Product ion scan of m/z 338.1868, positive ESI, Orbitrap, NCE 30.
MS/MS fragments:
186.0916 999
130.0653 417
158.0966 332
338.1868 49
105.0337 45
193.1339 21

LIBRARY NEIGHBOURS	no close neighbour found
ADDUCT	[M+H]+
NEUTRAL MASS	337.1790
CANDIDATE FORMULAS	C12H25ClFN7O (+0.6 ppm), C20H23N3O2 (+1.5 ppm), C12H27N5O4S (+3.4 ppm), C19H28ClNO2 (-4.0 ppm), C15H24ClN7 (+4.0 ppm); 15 CHNOPSFCl formulas within 5 ppm
FORMULA	C20H23N3O2
FRAGMENTS	186.0916 C12H12NO+; 158.0966 C11H12N+; 130.0653 C9H8N+; 105.0337 C7H5O+
SMILES	CN(CCCc1cc(-c2ccccc2)no1)C(=O)C1(C#N)CCCC1
